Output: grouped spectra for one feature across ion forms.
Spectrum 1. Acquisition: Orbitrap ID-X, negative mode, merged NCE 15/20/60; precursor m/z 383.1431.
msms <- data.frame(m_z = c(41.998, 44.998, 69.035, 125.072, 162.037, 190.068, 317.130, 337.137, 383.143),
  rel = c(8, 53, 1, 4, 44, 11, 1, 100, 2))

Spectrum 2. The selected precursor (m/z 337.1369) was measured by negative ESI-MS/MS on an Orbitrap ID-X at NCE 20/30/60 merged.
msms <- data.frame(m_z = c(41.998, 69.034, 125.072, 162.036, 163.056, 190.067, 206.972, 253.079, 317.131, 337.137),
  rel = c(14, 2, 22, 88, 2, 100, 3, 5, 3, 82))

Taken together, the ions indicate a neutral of 338.1449 from 383.1431 as [M+HCOO]-; 338.1442 from 337.1369 as [M-H]-.
Question: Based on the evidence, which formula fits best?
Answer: C17H20F2N2O3
Question: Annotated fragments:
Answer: from the [M-H]- precursor, 253.079 C12H11F2N2O2-; 190.067 C11H9FNO-; 162.036 C9H5FNO-; 125.072 C6H9N2O-; 41.998 CNO-
Question: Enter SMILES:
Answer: C1CN(C(=O)C2(c3ccc(F)cc3F)CCC2)CCC1(O)C(N)=O
